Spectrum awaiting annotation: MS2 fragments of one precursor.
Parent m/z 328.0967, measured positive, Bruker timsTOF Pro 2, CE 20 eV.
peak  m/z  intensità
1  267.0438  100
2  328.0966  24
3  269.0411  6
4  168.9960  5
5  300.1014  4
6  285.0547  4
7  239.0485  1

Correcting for [M+H]+, the parent compound comes out at 328.0967 - 1.0073 = 327.0894 Da.
Accurate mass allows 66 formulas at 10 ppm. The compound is C13H17N3O5S (+1.6 ppm, 7 rings plus double bonds).
Formulas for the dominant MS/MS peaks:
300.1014 C12H18N3O4S+, loss of carbon monoxide (CO)
285.0547 C11H13N2O5S+, loss of C2H5N
267.0438 C11H11N2O4S+, loss of C2H7NO
168.9960 C7H5O3S+, loss of C6H13N3O2
For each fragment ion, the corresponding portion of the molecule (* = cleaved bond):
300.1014 *CN(CCN*)S(=O)(=O)c1cccc(C(=O)N(C)OC)c1
285.0547 *C(=O)CN(*)S(=O)(=O)c1cccc(C(=O)N(C)OC)c1
267.0438 *C(=O)c1cccc(S(=O)(=O)N2CCNC(=O)C2)c1
168.9960 *C(=O)c1cccc(S(*)(=O)=O)c1
The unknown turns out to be N-methoxy-N-methyl-3-[(3-oxopiperazin-1-yl)sulfonyl]benzamide; its formula is C13H17N3O5S and its SMILES is CON(C)C(=O)c1cccc(S(=O)(=O)N2CCNC(=O)C2)c1.
